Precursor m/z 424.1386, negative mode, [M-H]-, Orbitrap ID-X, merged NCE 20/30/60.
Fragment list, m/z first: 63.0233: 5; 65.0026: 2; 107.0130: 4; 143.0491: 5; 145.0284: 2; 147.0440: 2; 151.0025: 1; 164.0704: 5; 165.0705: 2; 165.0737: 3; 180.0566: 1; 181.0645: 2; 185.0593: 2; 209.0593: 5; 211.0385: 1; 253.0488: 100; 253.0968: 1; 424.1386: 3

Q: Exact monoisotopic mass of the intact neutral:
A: 425.1475
Q: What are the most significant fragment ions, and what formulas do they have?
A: 253.0488 C15H9O4-; 209.0593 C14H9O2-; 63.0233 C5H3-
Q: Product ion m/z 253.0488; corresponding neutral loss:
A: C8H13NO3
Q: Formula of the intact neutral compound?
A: C23H23NO7
Q: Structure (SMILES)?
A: CC(C)CC(NC(=O)COc1cc(O)c2c(=O)cc(-c3ccccc3)oc2c1)C(=O)O
